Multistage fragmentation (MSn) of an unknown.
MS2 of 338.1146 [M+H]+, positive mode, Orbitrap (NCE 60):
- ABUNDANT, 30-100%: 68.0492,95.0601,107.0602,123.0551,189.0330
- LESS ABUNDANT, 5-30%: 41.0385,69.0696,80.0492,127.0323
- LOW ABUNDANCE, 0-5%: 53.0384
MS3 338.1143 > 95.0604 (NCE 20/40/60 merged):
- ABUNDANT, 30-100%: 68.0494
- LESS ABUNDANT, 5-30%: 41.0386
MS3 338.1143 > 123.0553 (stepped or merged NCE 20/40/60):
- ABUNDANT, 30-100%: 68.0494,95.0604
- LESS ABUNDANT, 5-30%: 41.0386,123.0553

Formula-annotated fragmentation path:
C13H19F3N3O2S+ -(C8H12F3NO2S)-> C5H7N2+
Formula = C13H18F3N3O2S
Smiles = c1(S(=O)(=O)N(CC(F)(F)F)C2CCCC2)cnc2n1CCC2
